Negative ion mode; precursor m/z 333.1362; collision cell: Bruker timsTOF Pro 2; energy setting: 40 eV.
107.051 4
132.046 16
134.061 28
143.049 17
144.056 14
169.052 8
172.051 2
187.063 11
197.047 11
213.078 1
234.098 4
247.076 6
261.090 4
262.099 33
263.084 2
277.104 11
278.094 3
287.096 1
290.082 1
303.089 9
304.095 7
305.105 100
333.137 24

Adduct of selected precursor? [M-H]-. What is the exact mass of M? 334.1430. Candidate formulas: C19H18N4O2 (+1.5 ppm), C9H19FN10OS (-4.0 ppm), C13H26ClF3N2S (-6.8 ppm); 56 CHNOPSFCl formulas within 10 ppm. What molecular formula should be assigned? C19H18N4O2. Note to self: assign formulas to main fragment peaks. 305.105 C17H13N4O2-; 144.056 C8H6N3-; 143.049 C10H7O-; 134.061 C8H8NO-; 132.046 C8H6NO-. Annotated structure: Cc1cccc2c1OCCC2NC(=O)c1ccc(-c2ncn[nH]2)cc1.
